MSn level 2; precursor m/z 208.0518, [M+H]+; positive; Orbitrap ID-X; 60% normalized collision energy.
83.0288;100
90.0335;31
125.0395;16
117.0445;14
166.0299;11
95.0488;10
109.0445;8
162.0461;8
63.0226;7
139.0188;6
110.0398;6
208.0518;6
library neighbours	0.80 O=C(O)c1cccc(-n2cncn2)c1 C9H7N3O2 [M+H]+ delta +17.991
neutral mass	207.0444
formula	C9H6FN3O2
precursor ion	C9H7FN3O2+
diagnostic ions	109.0445 = fluorobenzyl
smiles	O=C(O)c1ccc(-n2cncn2)c(F)c1
